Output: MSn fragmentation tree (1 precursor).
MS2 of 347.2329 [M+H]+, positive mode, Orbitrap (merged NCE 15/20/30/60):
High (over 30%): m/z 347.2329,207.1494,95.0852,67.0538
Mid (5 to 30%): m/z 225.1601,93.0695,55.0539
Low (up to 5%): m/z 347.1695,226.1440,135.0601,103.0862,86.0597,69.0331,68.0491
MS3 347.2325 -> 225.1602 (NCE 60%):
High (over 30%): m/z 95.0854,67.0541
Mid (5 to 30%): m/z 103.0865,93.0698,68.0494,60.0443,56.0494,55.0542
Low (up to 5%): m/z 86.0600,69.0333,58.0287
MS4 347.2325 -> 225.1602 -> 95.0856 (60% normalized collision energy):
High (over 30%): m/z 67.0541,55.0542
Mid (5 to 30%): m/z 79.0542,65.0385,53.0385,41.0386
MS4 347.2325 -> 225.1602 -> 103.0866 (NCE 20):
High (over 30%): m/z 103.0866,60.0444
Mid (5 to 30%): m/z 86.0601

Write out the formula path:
C20H31N2O3+ -(C8H10O)-> C12H21N2O2+ -(C5H10N2O2)-> C7H11+
C20H31N2O3+ -(C8H10O)-> C12H21N2O2+ -(C8H10O)-> C4H11N2O+
Give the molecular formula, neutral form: C20H30N2O3. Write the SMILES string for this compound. O=C(NC1COCC1NC(=O)C1CCC=CCC1)C1CCC=CCC1.
